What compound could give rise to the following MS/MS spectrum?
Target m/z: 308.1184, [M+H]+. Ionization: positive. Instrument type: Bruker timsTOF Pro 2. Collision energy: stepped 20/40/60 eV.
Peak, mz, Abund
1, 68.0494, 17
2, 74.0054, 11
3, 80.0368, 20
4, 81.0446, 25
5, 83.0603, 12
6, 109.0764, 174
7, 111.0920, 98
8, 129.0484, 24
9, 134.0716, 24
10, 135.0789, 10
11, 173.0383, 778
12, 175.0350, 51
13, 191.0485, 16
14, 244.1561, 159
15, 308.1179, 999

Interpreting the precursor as [M+H]+ gives M = 308.1184 - 1.0073, i.e. 307.1111 Da.
Entry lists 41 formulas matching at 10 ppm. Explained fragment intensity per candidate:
C13H14F5N3 +1.1 ppm, 86%
C11H11F2N9 +1.9 ppm, 86%
C11H22N3O3PS -2.7 ppm, 88%
C13H17N5O2S +2.7 ppm, 95%
Fragment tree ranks C13H17N5O2S first (+2.7 ppm, RDBE 8).
Fragment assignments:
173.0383 C6H9N2O2S+, loss of C7H9N3
111.0920 C6H11N2+, loss of C7H7N3O2S
109.0764 C6H9N2+, loss of C7H9N3O2S
The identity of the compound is CCn1cc(S(=O)(=O)Nc2nccc(C3CC3)n2)nc1C, formula C13H17N5O2S.
